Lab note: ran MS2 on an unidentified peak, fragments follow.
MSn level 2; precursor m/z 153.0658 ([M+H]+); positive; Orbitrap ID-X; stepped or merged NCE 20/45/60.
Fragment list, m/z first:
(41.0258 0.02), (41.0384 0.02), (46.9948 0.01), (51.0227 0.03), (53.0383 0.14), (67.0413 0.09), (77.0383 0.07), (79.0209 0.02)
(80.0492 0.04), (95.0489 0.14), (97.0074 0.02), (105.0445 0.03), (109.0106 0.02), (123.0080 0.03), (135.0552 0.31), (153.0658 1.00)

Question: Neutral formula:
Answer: C7H8N2O2
Question: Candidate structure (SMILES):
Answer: O=C(O)c1n[nH]c2c1CCC2
